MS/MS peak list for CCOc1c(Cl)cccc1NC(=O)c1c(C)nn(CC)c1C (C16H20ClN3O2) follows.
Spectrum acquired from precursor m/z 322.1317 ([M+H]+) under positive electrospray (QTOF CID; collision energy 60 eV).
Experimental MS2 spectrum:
mz: [123.0563, 166.0063, 109.0772, 213.0686, 185.0727, 248.0589, 114.0113, 97.0771, 95.0615, 151.0877, 124.1005, 219.0331, 122.0484, 142.0060, 276.0908, 247.0275]
height: [100, 18, 17, 15, 13, 11, 9, 9, 8, 7, 7, 6, 5, 4, 4, 4]
annotation: [null, "C8H5ClNO+", "C6H9N2+", null, null, "C12H11ClN3O+", "C5H5ClN+", "C5H9N2+", "C5H7N2+", null, "C7H12N2+", null, null, "C6H5ClNO+", "C14H15ClN3O+", "C12H8ClN2O2+"]
Collision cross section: 174.9
